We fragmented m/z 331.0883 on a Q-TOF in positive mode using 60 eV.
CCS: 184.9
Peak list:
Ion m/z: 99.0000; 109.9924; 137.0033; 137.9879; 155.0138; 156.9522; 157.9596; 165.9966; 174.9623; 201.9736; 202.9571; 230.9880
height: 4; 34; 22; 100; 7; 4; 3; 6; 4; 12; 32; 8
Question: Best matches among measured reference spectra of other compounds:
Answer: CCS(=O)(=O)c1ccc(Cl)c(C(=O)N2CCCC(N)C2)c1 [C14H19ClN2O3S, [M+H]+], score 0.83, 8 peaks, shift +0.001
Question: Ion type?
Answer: [M+H]+
Question: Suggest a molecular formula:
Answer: C14H19ClN2O3S
Question: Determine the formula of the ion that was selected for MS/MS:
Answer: C14H20ClN2O3S+
Question: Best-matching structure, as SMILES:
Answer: CCS(=O)(=O)c1ccc(Cl)c(C(=O)NC(CN)C2CC2)c1
